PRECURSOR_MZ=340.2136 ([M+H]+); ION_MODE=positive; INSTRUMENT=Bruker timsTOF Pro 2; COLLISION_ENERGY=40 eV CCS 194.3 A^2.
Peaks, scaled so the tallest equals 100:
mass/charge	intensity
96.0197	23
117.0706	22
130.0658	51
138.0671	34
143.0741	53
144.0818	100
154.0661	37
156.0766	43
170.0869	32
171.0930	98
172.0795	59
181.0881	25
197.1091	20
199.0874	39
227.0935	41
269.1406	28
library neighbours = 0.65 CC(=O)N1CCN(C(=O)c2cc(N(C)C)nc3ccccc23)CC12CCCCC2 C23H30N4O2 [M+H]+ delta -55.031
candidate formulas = C19H25N5O (+1.2 ppm), C17H30N3O2P (-3.7 ppm), C14H31FN3O3P (-7.0 ppm); 23 CHNOPSFCl formulas within 10 ppm
formula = C19H25N5O
smiles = CC(C)n1cc(C(=O)N2CCc3c(CN4CCCC4)cccc32)nn1
